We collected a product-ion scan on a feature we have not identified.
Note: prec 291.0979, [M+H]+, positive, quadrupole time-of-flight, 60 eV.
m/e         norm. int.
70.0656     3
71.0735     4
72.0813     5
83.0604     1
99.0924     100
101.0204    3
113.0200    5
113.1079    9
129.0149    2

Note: [M+H]+ assumed; M = 291.0979 - 1.0073 = 290.0906 Da.
formula_candidates=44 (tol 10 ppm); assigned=C12H16F2N2O2S; error=+2.0 ppm; rdbe=5
Fragments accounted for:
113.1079 C6H13N2+, loss of C6H4F2O2S
113.0200 C6H3F2+, loss of C6H14N2O2S
99.0924 C5H11N2+, loss of C7H6F2O2S
72.0813 C4H10N+, loss of C8H7F2NO2S
71.0735 C4H9N+, loss of C8H8F2NO2S
70.0656 C4H8N+, loss of C8H9F2NO2S
Bond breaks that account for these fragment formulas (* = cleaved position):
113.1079 *N1CC(C)NC(C)C1
113.0200 *c1ccc(F)cc1F
72.0813 *C(C)NC(*)C
71.0735 *C(C)NC(*)C
Everything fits CC1CN(S(=O)(=O)c2ccc(F)cc2F)CC(C)N1, a C12H16F2N2O2S molecule.
Caveat: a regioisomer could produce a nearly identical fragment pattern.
